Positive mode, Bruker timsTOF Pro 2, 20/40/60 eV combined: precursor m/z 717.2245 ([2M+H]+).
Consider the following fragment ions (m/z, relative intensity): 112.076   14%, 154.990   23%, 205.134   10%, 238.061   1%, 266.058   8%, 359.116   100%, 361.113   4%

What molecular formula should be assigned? C19H19ClN2O3
Main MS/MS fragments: 359.116 C19H20ClN2O3+; 266.058 C13H13ClNO3+; 205.134 C12H17N2O+; 154.990 C7H4ClO2+; 112.076 C6H10NO+
Moieties: amide; phenol; benzene ring; piperidine; aryl chloride
Compound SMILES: O=C(Nc1ccccc1)C1CCN(C(=O)c2ccc(O)c(Cl)c2)CC1
Library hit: 1-(3-chloro-4-hydroxybenzoyl)-N-phenylpiperidine-4-carboxamide
